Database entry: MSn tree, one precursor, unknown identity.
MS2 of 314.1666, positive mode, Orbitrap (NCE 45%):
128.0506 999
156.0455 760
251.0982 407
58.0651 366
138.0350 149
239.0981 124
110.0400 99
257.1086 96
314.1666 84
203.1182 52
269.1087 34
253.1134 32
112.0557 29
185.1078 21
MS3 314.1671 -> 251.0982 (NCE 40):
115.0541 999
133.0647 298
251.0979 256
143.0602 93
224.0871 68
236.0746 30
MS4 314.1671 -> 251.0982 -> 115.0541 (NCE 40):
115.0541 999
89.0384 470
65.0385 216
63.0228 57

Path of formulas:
C18H21FN3O+ -(C2H9NO)-> C16H12FN2+ -(C7H5FN2)-> C9H7+
Fragmented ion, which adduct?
[M+H]+
Molecular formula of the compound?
C18H20FN3O
Structure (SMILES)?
CCN1CCc2c(cccc2NC(=O)c2ccc(F)c(C)n2)C1
